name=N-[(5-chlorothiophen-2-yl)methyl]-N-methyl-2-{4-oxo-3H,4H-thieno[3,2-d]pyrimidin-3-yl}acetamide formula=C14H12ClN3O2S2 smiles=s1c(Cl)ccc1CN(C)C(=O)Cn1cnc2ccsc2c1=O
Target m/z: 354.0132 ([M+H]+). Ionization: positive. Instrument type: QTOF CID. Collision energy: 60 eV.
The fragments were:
strong (>30%): 130.972 [C5H4ClS+]
medium (5-30%): 87.000 94.065 153.012 [C6H5N2OS+]
weak (<5%): 78.941 94.995 [C5H3S+] 96.003 [C5H4S+] 126.001 135.986 [C6H2NOS+] 137.017 [C6H5N2S+] 138.001 [C6H4NOS+]
Collision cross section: 179.7
